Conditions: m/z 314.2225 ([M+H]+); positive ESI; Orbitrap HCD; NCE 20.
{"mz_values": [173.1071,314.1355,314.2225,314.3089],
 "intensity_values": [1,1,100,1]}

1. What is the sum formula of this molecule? C19H27N3O
